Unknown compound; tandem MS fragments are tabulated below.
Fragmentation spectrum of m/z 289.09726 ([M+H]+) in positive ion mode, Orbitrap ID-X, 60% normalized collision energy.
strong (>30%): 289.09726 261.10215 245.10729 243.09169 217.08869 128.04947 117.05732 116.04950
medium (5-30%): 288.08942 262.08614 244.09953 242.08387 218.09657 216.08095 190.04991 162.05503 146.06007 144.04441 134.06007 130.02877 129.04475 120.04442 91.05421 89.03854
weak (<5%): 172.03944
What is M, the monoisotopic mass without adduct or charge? 288.0899
Best-matching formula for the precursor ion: C18H13N2O2+
Peak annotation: 261.10215 C17H13N2O+; 245.10729 C17H13N2+; 243.09169 C17H11N2+; 128.04947 C9H6N+; 116.04950 C8H6N+
Which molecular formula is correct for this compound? C18H12N2O2
Ring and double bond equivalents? 14
Assigned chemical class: Quinolines and derivatives / Quinoline carboxylic acids
Give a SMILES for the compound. O=C(O)c1cc(-c2c[nH]c3ccccc23)nc2ccccc12
